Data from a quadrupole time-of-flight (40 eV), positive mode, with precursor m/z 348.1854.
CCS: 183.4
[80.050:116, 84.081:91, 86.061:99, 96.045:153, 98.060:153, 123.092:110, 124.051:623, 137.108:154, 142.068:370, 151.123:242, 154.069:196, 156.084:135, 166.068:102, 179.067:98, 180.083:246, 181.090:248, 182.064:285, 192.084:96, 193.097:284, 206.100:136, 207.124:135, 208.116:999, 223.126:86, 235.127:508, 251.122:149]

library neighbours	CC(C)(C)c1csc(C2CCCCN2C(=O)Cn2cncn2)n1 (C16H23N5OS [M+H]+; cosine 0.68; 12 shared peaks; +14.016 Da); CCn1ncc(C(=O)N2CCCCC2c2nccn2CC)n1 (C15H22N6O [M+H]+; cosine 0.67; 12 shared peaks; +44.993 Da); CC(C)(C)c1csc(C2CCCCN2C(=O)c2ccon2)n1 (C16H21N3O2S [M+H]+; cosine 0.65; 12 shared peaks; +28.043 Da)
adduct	[M+H]+
neutral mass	347.1780
candidate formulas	C17H25N5OS (+0.4 ppm), C9H27ClFN9S (-0.4 ppm), C14H23F2N5O3 (+3.5 ppm), C15H30N3O2PS (-4.4 ppm), C14H26ClF4N3 (+8.6 ppm); 34 CHNOPSFCl formulas within 10 ppm
formula	C17H25N5OS
precursor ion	C17H26N5OS+
rdbe	8
smiles	CCn1cc(C(=O)N2CCCCC2c2nc(C(C)(C)C)cs2)nn1
name	2-(4-tert-butyl-1,3-thiazol-2-yl)-1-(1-ethyl-1H-1,2,3-triazole-4-carbonyl)piperidine
